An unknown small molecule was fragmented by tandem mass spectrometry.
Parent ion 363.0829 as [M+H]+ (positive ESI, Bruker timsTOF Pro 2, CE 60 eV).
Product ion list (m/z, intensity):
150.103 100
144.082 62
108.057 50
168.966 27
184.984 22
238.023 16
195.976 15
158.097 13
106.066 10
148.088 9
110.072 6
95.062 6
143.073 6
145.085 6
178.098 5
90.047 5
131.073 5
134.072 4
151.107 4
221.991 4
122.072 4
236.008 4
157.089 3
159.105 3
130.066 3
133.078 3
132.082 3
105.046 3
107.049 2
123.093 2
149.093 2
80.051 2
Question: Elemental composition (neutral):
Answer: C16H19BrN4O
Question: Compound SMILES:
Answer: Cc1cc(NC2CCCN(c3cnn(C)c3)C2=O)ccc1Br
